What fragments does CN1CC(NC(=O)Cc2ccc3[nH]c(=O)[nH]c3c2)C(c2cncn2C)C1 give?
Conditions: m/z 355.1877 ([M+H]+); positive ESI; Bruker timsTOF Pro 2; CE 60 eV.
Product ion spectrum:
80.050 (11), 83.061 (16), 94.066 (14), 95.061 (15), 96.069 (12), 97.076 (8), 107.061 (9), 109.076 (25), 121.077 (17), 123.092 (12), 124.087 (32), 147.056 (100), 150.066 (15), 162.103 (19), 164.051 (7), 192.046 (13)
Collision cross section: 194.2
